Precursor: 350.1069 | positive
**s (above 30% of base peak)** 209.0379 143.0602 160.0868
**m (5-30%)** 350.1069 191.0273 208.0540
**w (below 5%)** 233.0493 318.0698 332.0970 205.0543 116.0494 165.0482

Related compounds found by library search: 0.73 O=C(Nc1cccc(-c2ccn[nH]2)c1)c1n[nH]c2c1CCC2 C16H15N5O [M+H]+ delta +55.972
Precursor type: [M+H]+
State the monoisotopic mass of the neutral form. 349.0997
Formula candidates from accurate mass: C14H20FNO6S (+0.2 ppm), C18H15N5OS (-0.3 ppm), C12H22F3NO3S2 (+0.9 ppm), C15H13F2N5O3 (+2.8 ppm); 38 CHNOPSFCl formulas within 5 ppm
Neutral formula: C18H15N5OS
Which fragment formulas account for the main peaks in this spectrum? 191.0273 C9H7N2OS+, 160.0868 C9H10N3+, 143.0602 C9H7N2+
Q: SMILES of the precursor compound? Cc1ccc(-c2cc(C(=O)NN=Cc3c[nH]c4ccccc34)n[nH]2)s1
Instrument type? Orbitrap ID-X
Which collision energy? 30% (normalized)
